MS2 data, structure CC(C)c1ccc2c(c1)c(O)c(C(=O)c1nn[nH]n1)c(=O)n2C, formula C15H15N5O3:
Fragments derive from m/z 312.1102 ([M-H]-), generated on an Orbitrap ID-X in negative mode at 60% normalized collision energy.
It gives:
158.060 2
158.096 2
170.096 2
184.076 11
185.083 8
199.099 2
200.107 5
225.042 44
226.050 37 C13H8NO3-
240.066 7
241.073 100
